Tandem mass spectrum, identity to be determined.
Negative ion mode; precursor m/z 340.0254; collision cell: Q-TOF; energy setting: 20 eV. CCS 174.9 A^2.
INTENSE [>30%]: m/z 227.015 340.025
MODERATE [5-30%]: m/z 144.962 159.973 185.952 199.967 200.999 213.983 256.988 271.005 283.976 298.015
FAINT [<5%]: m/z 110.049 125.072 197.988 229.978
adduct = [M-H]-
neutral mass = 341.0334
precursor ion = C14H12Cl2N3O3-
fragments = 298.015 C12H10Cl2N3O2-, 229.978 C9H6Cl2NO2-, 200.999 C8H7Cl2N2-, 199.967 C8H4Cl2NO-, 185.952 C7H2Cl2NO-, 159.973 C6H4Cl2N-, 144.962 C6H3Cl2-, 125.072 C6H9N2O-
formula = C14H13Cl2N3O3
rdbe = 9
groups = amide; benzene ring; aryl chloride
name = N'-(3,4-dichlorophenyl)-N-(3,5-dimethyl-1,2-oxazol-4-yl)-N-methylethanediamide
smiles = Cc1noc(C)c1N(C)C(=O)C(=O)Nc1ccc(Cl)c(Cl)c1
